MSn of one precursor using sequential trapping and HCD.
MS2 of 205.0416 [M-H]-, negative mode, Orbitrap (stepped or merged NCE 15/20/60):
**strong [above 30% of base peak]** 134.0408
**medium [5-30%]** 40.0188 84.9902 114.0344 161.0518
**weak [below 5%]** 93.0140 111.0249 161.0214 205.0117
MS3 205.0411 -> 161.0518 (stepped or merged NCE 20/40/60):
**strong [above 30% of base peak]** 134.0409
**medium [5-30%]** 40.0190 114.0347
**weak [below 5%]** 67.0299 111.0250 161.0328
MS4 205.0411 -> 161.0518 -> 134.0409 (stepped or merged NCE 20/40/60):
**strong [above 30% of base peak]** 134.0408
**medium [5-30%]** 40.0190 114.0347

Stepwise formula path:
C10H6FN2O2- -(CO2)-> C9H6FN2- -(CHN)-> C8H5FN-
Provide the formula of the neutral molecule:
C10H7FN2O2
Assigned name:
2-fluoro-6-(1H-pyrazol-1-yl)benzoic acid
Molecular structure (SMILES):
O=C(O)c1c(F)cccc1-n1cccn1
